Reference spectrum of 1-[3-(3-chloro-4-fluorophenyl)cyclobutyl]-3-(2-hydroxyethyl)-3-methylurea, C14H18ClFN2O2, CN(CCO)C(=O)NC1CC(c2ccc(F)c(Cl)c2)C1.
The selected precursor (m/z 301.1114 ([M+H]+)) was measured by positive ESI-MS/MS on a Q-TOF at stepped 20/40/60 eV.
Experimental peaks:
short, ≤ 5 %: 107.030, 115.055
medium, 5–30 %: 127.055, 128.062, 133.046, 146.053, 183.038, 301.113
tall, > 30 %: 76.077, 143.007, 147.061, 148.069
Ion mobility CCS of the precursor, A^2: 178.0
